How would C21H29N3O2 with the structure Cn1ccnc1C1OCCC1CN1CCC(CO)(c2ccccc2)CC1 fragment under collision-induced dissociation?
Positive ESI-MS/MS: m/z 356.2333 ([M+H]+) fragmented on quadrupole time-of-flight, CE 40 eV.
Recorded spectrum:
strong (>30%): 204.1390 [C13H18NO+]
medium (5-30%): 165.1030 [C9H13N2O+] 186.1286 [C13H16N+] 356.2325 [C21H30N3O2+] 159.0811 [C11H11O+]
weak (<5%): 94.0651 [C6H8N+] 167.1177 [C9H15N2O+]
Ion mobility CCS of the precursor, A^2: 185.7
